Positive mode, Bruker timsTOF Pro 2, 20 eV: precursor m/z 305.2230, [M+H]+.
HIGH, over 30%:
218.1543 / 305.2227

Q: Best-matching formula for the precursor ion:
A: C18H29N2O2+
Q: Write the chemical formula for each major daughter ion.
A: 218.1543 C14H20NO+
Q: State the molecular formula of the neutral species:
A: C18H28N2O2
Q: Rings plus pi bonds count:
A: 6
Q: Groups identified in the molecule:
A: amide, tertiary amine, benzene ring, morpholine
Q: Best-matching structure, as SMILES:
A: CCc1ccc(CC(=O)NC(C)CCN2CCOCC2)cc1
Q: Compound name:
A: 2-(4-ethylphenyl)-N-[4-(morpholin-4-yl)butan-2-yl]acetamide
